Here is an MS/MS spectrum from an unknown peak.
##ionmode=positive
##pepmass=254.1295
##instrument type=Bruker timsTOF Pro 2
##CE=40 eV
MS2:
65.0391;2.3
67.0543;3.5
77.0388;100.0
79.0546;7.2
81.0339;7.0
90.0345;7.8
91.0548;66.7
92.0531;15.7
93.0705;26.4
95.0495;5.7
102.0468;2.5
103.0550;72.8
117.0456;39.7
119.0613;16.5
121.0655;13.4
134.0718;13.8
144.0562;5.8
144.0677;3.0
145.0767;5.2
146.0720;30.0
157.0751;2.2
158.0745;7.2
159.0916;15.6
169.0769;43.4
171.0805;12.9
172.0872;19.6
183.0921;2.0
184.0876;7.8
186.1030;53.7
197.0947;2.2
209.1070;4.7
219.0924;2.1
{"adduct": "[M+H]+", "formula": "C15H15N3O", "smiles": "Cc1ccc(C#N)c(N2CCCC2c2ccco2)n1"}
